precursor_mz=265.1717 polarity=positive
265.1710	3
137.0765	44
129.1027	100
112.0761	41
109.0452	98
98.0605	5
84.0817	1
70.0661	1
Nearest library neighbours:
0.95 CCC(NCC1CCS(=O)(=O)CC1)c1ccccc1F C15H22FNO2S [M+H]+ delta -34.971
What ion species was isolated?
[M+H]+
Anyone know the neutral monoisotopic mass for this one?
264.1638
From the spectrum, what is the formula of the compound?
C15H21FN2O
What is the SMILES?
CCC(NC1CCC(=O)N(C)C1)c1ccccc1F
Instrument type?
Bruker timsTOF Pro 2
Energy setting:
20 eV
CCS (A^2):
161.9
